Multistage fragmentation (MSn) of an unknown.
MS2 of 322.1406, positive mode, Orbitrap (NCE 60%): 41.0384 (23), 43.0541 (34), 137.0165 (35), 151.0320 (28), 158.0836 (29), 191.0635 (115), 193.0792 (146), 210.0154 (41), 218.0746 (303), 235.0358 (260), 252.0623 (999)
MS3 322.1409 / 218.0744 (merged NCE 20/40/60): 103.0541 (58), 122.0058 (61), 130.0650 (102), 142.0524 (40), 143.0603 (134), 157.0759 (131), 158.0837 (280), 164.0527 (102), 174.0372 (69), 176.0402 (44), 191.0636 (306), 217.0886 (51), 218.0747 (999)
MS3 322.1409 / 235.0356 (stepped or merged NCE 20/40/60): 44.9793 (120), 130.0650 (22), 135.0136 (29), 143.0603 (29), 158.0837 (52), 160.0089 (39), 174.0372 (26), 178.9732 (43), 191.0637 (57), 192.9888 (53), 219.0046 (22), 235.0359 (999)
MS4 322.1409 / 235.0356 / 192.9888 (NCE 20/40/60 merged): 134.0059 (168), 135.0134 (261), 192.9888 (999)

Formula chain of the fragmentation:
C16H24N3S2+, minus C5H12S gives C11H12N3S+
C16H24N3S2+, minus C5H13N gives C11H11N2S2+, minus C3H6 gives C8H5N2S2+
Question: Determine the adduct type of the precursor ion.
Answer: [M+H]+
Question: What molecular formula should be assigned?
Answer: C16H23N3S2
Question: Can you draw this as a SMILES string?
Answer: CC(C)CCSc1nc(N)c2c3c(sc2n1)CC(C)CC3
